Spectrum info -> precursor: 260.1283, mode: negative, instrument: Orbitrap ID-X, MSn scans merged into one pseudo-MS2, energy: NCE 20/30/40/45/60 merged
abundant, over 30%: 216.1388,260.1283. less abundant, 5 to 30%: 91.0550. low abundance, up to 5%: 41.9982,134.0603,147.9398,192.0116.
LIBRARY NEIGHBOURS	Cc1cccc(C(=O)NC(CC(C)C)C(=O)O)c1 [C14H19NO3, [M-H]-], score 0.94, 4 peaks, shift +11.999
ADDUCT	[M-H]-
NEUTRAL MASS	261.1365
FORMULA	C15H19NO3
NEUTRAL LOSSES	CO2 (carbon dioxide) to 216.1388
SMILES	Cc1ccccc1C(=O)NC1(C(=O)O)CCCCC1
